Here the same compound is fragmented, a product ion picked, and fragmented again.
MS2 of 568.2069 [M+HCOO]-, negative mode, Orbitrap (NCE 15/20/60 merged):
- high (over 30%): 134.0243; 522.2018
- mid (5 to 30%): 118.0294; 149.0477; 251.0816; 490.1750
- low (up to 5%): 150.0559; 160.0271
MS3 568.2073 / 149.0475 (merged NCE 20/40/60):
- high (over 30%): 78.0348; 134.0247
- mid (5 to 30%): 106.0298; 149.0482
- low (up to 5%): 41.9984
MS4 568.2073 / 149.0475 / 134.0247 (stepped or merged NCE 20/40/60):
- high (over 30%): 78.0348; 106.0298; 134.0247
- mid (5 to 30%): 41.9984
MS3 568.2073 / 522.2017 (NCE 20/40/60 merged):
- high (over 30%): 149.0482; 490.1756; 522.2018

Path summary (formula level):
C32H30N3O7-, minus C24H23N2O5 gives C8H7NO2-, minus CH3 gives C7H4NO2-
C32H30N3O7-, minus CH2O2 gives C31H28N3O5-
Which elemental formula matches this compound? C31H29N3O5
Class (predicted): Diazanaphthalenes / Benzodiazines
Structure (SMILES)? COc1ccc(C2Nc3cccc(O)c3C(=O)N2Cc2ccccc2)cc1COc1ccc(NC(C)=O)cc1
